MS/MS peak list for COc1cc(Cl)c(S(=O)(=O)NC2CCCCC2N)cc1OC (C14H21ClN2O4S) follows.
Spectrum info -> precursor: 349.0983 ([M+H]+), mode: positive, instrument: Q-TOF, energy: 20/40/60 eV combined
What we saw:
Major (>30%): [349.0992, 332.0728, 171.0213, 98.0969, 81.0708]
Moderate (5-30%): [252.0097, 234.9835, 187.0165]
CCS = 181.3
